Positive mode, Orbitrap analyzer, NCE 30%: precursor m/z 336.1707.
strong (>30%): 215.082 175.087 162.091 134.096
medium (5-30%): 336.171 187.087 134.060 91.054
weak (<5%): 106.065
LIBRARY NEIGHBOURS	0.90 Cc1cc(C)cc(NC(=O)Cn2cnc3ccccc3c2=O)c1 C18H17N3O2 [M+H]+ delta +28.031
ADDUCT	[M+H]+
FORMULA	C20H21N3O2
SMILES	CCc1nc(OCC(=O)N(CC)c2ccccc2)c2ccccc2n1
